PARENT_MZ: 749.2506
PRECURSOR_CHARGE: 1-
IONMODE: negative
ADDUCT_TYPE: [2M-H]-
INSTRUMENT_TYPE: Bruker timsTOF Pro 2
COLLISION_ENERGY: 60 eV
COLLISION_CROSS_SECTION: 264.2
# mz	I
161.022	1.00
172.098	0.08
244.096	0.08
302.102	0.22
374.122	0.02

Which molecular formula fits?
C17H20F3NO5
Which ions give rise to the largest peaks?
244.096 C12H13F3NO-, 172.098 C8H14NO3-, 161.022 C7H4F3O-
Structural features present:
carboxylic acid, amide, benzene ring, trifluoromethyl
Give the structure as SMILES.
c1(OCC(=O)N(CCC(=O)O)C2CCOCC2)cccc(C(F)(F)F)c1
